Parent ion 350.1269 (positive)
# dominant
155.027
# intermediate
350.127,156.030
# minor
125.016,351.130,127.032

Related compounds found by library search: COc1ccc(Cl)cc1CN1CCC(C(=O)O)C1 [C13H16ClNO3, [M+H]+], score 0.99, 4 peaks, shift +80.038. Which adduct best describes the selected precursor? [M+H]+. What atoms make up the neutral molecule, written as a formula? C17H20ClN3O3. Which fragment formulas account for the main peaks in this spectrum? 155.027 C8H8ClO+; 125.016 C7H6Cl+. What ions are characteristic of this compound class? 125.016 = chlorobenzyl. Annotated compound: rac-(5R,7S)-N-[(3-chloro-2-methoxyphenyl)methyl]-5,7-dimethyl-1H,4H,5H,7H-pyrano[3,4-c]pyrazole-3-carboxamide. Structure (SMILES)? C1(C)OC(C)Cc2c(C(=O)NCc3cccc(Cl)c3OC)n[nH]c21. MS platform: Bruker timsTOF Pro 2. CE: 20 eV. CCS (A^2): 183.8.
